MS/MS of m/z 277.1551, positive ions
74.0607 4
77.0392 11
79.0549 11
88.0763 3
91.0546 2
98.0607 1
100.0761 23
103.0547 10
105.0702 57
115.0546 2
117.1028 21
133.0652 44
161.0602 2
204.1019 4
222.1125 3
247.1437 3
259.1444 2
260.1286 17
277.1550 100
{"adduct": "[M+H]+", "formula": "C15H20N2O3", "diagnostic_ions": "100.0761 = methylene-morpholinium, 77.0392 = phenyl", "smiles": "NCC1CN(C(=O)C2COc3ccccc3C2)CCO1", "name": "1-[4-(3,4-dihydro-2H-1-benzopyran-3-carbonyl)morpholin-2-yl]methanamine", "instrument": "Bruker timsTOF Pro 2", "collision_energy": "stepped 20/40/60 eV", "ccs": "158.0"}
